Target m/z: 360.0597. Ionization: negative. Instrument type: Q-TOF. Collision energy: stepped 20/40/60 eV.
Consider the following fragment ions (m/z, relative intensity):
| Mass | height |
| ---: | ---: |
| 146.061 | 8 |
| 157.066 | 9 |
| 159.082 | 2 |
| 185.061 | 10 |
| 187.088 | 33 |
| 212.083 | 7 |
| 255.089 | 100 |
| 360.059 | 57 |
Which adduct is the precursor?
[M-H]-
How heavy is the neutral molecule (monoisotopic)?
361.0667
Report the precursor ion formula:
C15H14N5O2S2-
Propose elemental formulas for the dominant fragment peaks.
212.083 C12H10N3O-, 187.088 C11H11N2O-
Determine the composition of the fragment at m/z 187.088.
C11H11N2O-
Which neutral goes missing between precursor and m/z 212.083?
C3H4N2OS2
What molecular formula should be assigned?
C15H15N5O2S2
double_bond_equivalents:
11
Which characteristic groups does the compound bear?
amide; phenol; thioether; benzene ring; pyrazole
Report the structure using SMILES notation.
CSc1nnc(NC(=O)c2cc(-c3cc(C)cc(C)c3O)n[nH]2)s1
Proper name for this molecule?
3-(2-hydroxy-3,5-dimethylphenyl)-N-[5-(methylsulfanyl)-1,3,4-thiadiazol-2-yl]-1H-pyrazole-5-carboxamide
